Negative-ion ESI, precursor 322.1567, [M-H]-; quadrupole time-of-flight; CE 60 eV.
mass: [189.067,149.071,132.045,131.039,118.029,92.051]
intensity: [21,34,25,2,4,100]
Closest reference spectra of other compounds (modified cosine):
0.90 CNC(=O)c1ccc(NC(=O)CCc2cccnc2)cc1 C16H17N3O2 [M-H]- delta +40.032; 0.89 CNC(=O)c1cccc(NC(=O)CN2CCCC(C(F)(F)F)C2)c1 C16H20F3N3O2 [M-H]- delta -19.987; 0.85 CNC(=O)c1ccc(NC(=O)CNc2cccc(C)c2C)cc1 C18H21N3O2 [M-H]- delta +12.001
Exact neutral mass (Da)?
323.1634
Formula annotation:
C19H21N3O2
Label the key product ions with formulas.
189.067 C10H9N2O2-, 149.071 C8H9N2O-, 132.045 C8H6NO-, 118.029 C7H4NO-, 92.051 C6H6N-
Predicted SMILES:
CNC(=O)c1cccc(NC(=O)CN2c3ccccc3CC2C)c1
